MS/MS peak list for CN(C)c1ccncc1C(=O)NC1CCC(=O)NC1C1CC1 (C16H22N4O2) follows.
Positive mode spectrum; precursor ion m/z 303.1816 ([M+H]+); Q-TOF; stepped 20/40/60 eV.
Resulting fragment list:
<peaks>
• 78.035 27
• 92.050 39
• 93.054 27
• 94.066 58
• 106.053 22
• 107.061 33
• 119.061 30
• 121.077 170
• 149.072 999
• 166.098 22
• 303.182 772
</peaks>
